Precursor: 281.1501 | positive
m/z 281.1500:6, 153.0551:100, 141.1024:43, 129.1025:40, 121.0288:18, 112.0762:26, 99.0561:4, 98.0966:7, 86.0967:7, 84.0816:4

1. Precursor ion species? [M+H]+
2. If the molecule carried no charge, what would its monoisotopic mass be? 280.1423
3. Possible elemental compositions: C14H20N2O4 (+1.8 ppm), C11H21FN2O5 (-2.2 ppm), C15H16N6 (-2.9 ppm), C13H25ClO4 (-4.7 ppm), C14H23ClF2O (+8.1 ppm); 18 CHNOPSFCl formulas within 10 ppm
4. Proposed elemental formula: C14H20N2O4
5. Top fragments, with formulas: 153.0551 C8H9O3+; 141.1024 C7H13N2O+; 129.1025 C6H13N2O+
6. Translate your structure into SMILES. C=C(C)CN(C)C(=O)NCc1cc(C(=O)OC)c(C)o1
7. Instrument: Bruker timsTOF Pro 2
8. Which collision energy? 20 eV
9. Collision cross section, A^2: 230.8
